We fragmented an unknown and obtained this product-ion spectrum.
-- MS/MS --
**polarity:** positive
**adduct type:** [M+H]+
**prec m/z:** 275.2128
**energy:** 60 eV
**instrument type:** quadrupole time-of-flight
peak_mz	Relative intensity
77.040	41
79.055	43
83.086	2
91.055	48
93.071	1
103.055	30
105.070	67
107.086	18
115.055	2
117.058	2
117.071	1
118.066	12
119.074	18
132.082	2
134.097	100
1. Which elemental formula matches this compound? C17H26N2O
2. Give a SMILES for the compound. Cc1cc(C)cc(NCCC(=O)NC2CCCCC2)c1
